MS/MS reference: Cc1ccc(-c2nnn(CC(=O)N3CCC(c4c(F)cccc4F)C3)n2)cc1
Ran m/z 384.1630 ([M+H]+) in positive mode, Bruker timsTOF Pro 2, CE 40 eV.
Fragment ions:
strong (>30%): 127.036 [C7H5F2+] 167.067 [C10H9F2+] 182.078 [C10H10F2N+] 196.094 [C11H12F2N+]
weak (<5%): 139.036 [C8H5F2+] 224.088 [C12H12F2NO+]
